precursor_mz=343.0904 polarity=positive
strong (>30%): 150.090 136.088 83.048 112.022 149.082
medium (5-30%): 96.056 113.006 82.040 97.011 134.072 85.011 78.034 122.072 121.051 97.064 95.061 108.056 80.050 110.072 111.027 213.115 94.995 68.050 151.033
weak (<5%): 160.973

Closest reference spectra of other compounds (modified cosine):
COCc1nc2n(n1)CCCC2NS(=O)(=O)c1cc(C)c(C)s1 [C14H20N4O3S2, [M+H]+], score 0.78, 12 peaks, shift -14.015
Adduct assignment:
[M+H]+
If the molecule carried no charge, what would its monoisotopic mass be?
342.0820
Molecular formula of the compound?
C13H18N4O3S2
Functional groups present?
methoxy, sulfonamide, thiophene
Give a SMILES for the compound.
c1cc(S(=O)(=O)NC2CCCn3nc(COC)nc32)sc1C
MS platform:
Bruker timsTOF Pro 2
CE:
60 eV
Collision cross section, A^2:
175.6
